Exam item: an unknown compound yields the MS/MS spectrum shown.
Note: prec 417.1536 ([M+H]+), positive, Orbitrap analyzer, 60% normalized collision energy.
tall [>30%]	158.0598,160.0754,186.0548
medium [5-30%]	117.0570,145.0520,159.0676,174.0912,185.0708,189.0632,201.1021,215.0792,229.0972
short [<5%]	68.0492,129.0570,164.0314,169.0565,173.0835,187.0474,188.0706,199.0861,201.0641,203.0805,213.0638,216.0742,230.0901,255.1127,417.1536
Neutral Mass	416.1460
Precursor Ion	C21H20F3N4O2+
Fragments	229.0972 C13H13N2O2+; 215.0792 C10H10F3N2+; 201.1021 C12H13N2O+; 189.0632 C8H8F3N2+; 186.0548 C11H8NO2+; 185.0708 C11H9N2O+; 160.0754 C10H10NO+; 158.0598 C10H8NO+
Formula	C21H19F3N4O2
Smiles	COc1ccc2nccc(C(=O)N3CCN(c4ccc(C(F)(F)F)cn4)CC3)c2c1
